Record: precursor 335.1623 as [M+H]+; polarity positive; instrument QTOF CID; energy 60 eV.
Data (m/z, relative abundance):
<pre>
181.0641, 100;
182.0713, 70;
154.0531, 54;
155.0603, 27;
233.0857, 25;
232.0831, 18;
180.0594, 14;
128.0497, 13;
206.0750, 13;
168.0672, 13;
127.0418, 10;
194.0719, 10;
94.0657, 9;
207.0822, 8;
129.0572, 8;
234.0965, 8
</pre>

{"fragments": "194.0719 C12H8N3+, 182.0713 C11H8N3+, 168.0672 C11H8N2+, 155.0603 C10H7N2+, 154.0531 C10H6N2+, 129.0572 C9H7N+, 128.0497 C9H6N+, 127.0418 C9H5N+", "formula": "C18H18N6O", "groups": "methoxy; aniline nitrogen; nitrile; benzene ring; pyridine; pyrrolidine", "smiles": "COC1CN(c2c(C#N)cnc3ccccc23)CC1c1cn(C)nn1", "name": "4-[(3S,4S)-3-methoxy-4-(1-methyl-1H-1,2,3-triazol-4-yl)pyrrolidin-1-yl]quinoline-3-carbonitrile"}
